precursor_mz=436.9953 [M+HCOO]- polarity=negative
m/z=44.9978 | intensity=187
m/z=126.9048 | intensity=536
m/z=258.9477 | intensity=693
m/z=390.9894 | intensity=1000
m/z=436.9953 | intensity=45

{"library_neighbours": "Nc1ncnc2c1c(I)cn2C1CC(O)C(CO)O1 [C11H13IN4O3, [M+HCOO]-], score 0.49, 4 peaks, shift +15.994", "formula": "C11H13IN4O4", "precursor_ion": "C12H14IN4O6-", "fragments": "390.9894 C11H12IN4O4-, 126.9048 I-", "diagnostic_ions": "126.9048 = iodide", "class": "Nucleosides, nucleotides, and analogues / Pyrrolopyrimidine nucleosides and nucleotides", "groups": "alcohol, pyrimidine", "smiles": "Nc1ncnc2c1c(I)cn2C1OC(CO)C(O)C1O", "name": "5-Iodotubercidin", "instrument": "Orbitrap ID-X, MSn scans merged into one pseudo-MS2", "collision_energy": "merged NCE 15/20/40/60"}
